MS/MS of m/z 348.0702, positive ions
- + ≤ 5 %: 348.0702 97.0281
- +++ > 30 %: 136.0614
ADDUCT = [M+H]+
FORMULA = C10H14N5O7P
PRECURSOR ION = C10H15N5O7P+
FRAGMENTS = 136.0614 C5H6N5+
DIAGNOSTIC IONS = 136.0614 = protonated adenine
CLASS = Purine nucleotides / Purine ribonucleotides
NP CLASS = Carbohydrates / Nucleosides
SMILES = OP(=O)(O)OCC1OC(n2cnc3c(N)ncnc32)C(O)C1O
NAME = 5'-adenylic acid
REPORTED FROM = Homo sapiens, Caenorhabditis elegans and others
INSTRUMENT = Orbitrap ID-X
COLLISION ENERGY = 20% (normalized)
